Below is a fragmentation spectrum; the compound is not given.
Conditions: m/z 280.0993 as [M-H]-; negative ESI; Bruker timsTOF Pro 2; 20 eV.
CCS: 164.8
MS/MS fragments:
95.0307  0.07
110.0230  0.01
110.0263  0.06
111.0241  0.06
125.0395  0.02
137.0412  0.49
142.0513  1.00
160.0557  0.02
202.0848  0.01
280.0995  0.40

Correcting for [M-H]-, the parent compound comes out at 280.0993 + 1.0073 = 281.1066 Da.
Formula: C14H16FNO4, +0.9 ppm, RDBE 7 (one of 26 candidates at 10 ppm).
Explaining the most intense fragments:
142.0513 C6H8NO3-, loss of C8H7FO
137.0412 C8H6FO-, loss of C6H9NO3
95.0307 C6H4F-, loss of C8H11NO4
Possible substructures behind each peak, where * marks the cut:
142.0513 *C(*)NC(=O)C1CC1C(=O)O
95.0307 *c1cccc(F)c1*
Match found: C14H16FNO4 / COc1cccc(F)c1C(C)NC(=O)C1CC1C(=O)O
